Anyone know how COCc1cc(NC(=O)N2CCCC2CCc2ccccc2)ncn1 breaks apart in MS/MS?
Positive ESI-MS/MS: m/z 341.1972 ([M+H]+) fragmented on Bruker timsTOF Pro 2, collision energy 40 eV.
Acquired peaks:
<pre>
91.055 (44) = C7H7+
98.061 (22) = C5H8NO+
105.071 (5) = C8H9+
107.025 (21) = C5H3N2O+
117.071 (33) = C9H9+
129.070 (6) = C10H9+
131.086 (9) = C10H11+
134.036 (14) = C6H4N3O+
140.083 (6) = C6H10N3O+
141.067 (6)
156.081 (4) = C11H10N+
157.102 (8) = C12H13+
166.062 (100) = C7H8N3O2+
176.144 (13) = C12H18N+
184.113 (20) = C13H14N+
202.123 (53) = C13H16NO+
</pre>
